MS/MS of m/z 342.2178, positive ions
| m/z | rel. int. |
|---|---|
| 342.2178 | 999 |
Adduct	[M+H]+
Formula	C20H27N3O2
Smiles	CC(C)c1ccc(OCC(=O)N2CCC(c3cncn3C)CC2)cc1
Instrument	Orbitrap ID-X
Collision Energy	NCE 20%
